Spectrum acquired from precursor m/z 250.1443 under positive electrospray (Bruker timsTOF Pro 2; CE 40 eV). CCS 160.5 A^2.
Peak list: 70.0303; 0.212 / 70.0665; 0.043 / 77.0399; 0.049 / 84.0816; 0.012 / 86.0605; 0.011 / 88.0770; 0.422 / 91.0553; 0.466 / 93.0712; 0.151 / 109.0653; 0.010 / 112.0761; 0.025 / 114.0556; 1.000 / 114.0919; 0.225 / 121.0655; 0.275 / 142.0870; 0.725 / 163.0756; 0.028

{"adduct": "[M+H]+", "neutral_mass": "249.1365", "precursor_ion": "C14H20NO3+", "fragments": "142.0870 C7H12NO2+; 121.0655 C8H9O+; 114.0919 C6H12NO+; 114.0556 C5H8NO2+; 93.0712 C7H9+; 91.0553 C7H7+; 88.0770 C4H10NO+; 70.0303 C3H4NO+", "diagnostic_ions": "77.0399 = phenyl", "formula": "C14H19NO3", "rdbe": "6", "groups": "amide, benzene ring, morpholine", "smiles": "Cc1ccc(OCCC(=O)N2CCOCC2)cc1"}
